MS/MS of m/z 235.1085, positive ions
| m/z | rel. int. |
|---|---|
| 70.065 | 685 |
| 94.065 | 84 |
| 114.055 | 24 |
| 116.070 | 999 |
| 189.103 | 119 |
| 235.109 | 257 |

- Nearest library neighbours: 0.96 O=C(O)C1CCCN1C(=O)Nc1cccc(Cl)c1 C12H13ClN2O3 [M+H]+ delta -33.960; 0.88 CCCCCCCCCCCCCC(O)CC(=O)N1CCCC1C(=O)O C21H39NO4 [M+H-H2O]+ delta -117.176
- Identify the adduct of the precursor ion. [M+H]+
- So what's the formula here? C12H14N2O3
- Main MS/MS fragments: 189.103 C11H13N2O+; 116.070 C5H10NO2+; 94.065 C6H8N+; 70.065 C4H8N+
- Identify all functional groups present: carboxylic acid; urea; benzene ring; pyrrolidine
- Identified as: 1-(Phenylcarbamoyl)proline
- Best-matching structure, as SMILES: O=C(O)C1CCCN1C(=O)Nc1ccccc1
- MS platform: Orbitrap ID-X
- Collision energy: NCE 15%
